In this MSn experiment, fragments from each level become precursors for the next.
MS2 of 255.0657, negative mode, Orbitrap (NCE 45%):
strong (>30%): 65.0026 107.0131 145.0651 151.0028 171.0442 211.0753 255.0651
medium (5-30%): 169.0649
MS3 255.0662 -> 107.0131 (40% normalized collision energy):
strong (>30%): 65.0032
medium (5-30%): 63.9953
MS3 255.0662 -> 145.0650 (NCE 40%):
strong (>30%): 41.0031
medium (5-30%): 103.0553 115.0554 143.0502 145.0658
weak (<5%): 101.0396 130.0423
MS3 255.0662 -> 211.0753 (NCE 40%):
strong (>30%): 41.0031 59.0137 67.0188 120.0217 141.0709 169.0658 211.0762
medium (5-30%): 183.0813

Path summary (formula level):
C15H11O4- -(C9H8O2)-> C6H3O2-
C15H11O4- -(CO2)-> C14H11O2-
Adduct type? [M-H]-. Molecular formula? C15H12O4. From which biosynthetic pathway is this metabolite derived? Shikimates and Phenylpropanoids; Flavonoids. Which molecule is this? Pinocembrin chalcone. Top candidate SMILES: O=C(C=Cc1ccccc1)c1c(O)cc(O)cc1O.
